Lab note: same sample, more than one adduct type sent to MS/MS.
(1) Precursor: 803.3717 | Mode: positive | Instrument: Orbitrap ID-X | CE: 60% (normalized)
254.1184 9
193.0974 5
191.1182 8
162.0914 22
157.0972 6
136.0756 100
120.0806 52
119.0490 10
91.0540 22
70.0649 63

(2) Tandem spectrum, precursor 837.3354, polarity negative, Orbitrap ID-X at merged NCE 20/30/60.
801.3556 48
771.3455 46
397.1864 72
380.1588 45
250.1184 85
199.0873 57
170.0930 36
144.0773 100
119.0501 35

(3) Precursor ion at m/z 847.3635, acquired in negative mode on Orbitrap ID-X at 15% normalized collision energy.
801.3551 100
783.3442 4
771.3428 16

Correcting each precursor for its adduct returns 802.3644 from 803.3717 as [M+H]+; 802.3660 from 837.3354 as [M+Cl]-; 802.3653 from 847.3635 as [M+HCOO]-.
Formula: C40H50N8O10
Fragments: from the [M+Cl]- precursor, 801.3556 C40H49N8O10-; 771.3455 C39H47N8O9-; 199.0873 C12H11N2O-; 144.0773 C5H10N3O2-; 119.0501 C8H7O-
Name: Dermorphin
Smiles: CC(NC(=O)C(N)Cc1ccc(O)cc1)C(=O)NC(Cc1ccccc1)C(=O)NCC(=O)NC(Cc1ccc(O)cc1)C(=O)N1CCCC1C(=O)NC(CO)C(N)=O
Reported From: Agalychnis callidryas
